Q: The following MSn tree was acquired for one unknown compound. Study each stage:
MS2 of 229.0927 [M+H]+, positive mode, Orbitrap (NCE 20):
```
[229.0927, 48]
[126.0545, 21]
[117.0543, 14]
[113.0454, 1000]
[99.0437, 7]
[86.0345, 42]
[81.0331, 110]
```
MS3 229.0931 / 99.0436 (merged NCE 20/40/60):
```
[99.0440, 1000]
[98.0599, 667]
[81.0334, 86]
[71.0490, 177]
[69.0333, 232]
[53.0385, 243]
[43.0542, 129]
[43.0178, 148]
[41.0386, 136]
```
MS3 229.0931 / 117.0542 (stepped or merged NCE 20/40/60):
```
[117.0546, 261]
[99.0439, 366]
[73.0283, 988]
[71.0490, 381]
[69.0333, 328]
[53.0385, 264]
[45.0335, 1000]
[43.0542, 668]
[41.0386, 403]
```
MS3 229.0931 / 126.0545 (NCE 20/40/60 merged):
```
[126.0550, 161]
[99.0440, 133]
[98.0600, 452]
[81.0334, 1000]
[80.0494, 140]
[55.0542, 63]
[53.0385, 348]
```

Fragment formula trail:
C8H13N4O4+, minus C3H6N4O2 gives C5H7O2+
C8H13N4O4+, minus C3H4N4O gives C5H9O3+
1. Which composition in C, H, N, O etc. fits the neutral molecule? C8H12N4O4
2. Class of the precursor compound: Organoheterocyclic compounds > Triazines > Triazinones
3. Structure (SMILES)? Nc1ncn(C2CC(O)C(CO)O2)c(=O)n1
4. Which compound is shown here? Decitabine
